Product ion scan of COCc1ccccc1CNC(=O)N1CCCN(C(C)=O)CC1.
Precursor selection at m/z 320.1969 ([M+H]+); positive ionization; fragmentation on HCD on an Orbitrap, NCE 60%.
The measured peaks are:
s (above 30% of base peak): 58.0648 [C3H8N+] / 84.0804 [C5H10N+] / 105.0695 [C8H9+] / 127.0861 [C6H11N2O+] / 146.0596 [C9H8NO+]
m (5-30%): 56.0492 [C3H6N+] / 84.0440 [C4H6NO+] / 85.0756 [C4H9N2+] / 91.0538 [C7H7+] / 99.0549 [C4H7N2O+] / 99.0913 [C5H11N2+] / 100.0753 [C5H10NO+] / 101.1069 [C5H13N2+] / 118.0647 [C8H8N+] / 119.0488 [C8H7O+]
w (below 5%): 43.0177 [C2H3O+] / 56.0128 [C2H2NO+] / 82.0647 [C5H8N+] / 117.0568 [C8H7N+] / 120.0804 [C8H10N+]
